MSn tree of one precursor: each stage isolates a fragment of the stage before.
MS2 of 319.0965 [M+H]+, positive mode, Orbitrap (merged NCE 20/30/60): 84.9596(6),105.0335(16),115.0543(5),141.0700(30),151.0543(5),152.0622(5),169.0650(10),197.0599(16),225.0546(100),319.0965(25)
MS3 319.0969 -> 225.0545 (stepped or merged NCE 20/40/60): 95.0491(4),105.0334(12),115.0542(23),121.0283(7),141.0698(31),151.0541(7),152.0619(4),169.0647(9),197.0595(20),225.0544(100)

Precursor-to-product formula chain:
C20H15O4+ -(C6H6O)-> C14H9O3+
1. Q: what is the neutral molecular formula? C20H14O4
2. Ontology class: Organoheterocyclic compounds > Benzofurans > Benzofuranones
3. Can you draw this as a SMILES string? O=C1OC(c2ccc(O)cc2)(c2ccc(O)cc2)c2ccccc21
4. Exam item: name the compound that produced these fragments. phenolphthalein
